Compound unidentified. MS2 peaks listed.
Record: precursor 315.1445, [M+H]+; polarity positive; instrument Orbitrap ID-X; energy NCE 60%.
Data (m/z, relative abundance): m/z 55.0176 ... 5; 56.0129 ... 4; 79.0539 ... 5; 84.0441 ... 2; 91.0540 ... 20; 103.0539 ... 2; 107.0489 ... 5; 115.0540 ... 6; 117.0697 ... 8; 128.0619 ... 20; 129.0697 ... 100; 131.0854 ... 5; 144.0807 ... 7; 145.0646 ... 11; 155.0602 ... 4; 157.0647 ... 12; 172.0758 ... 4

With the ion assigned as [M+H]+, the free molecule has mass 315.1445 - 1.0073 = 314.1372.
Got 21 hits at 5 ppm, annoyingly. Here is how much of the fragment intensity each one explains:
C11H19ClN8O +0.6 ppm, 93%
C10H19N8O2P +1.2 ppm, 98%
C16H18N4O3 -2.1 ppm, 100%
C9H15FN10O2 +2.8 ppm, 98%
Chosen: C16H18N4O3. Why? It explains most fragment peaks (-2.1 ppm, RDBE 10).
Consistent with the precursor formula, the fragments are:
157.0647 C11H9O+, loss of C5H10N4O2
145.0646 C10H9O+, loss of C6H10N4O2
144.0807 C10H10N+, loss of C6H9N3O3
129.0697 C10H9+, loss of C6H10N4O3
128.0619 C10H8+, loss of C6H11N4O3
117.0697 C9H9+, loss of C7H10N4O3
91.0540 C7H7+, loss of C9H12N4O3; benzyl/tropylium
Rough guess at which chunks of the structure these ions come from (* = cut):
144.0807 *C1CN(*)CC1c1ccccc1
91.0540 *C(*)c1ccccc1
We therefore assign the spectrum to c1cccc(C2CN(C(=O)CCn3ccnn3)CC2C(=O)O)c1, a compound of formula C16H18N4O3.
